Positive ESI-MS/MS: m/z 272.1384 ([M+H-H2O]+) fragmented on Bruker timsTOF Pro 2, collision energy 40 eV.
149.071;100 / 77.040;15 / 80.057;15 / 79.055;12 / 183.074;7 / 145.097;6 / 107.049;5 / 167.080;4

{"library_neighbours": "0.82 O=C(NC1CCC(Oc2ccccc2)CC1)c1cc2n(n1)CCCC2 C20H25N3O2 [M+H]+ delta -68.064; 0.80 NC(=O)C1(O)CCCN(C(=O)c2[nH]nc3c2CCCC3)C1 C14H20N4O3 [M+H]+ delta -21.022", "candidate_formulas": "C10H20ClN7O (-0.3 ppm), C12H23ClF3NO (-1.2 ppm), C8H16FN9O2 (+2.0 ppm), C15H19N3O3 (-3.3 ppm), C8H19N9OS (-5.7 ppm); 19 CHNOPSFCl formulas within 10 ppm", "formula": "C15H19N3O3", "fragments": "149.071 C8H9N2O+, 107.049 C7H7O+, 79.055 C6H7+, 77.040 C6H5+", "smiles": "O=C(NC1CC(C(=O)O)C2CC12)c1cc2n(n1)CCCC2"}
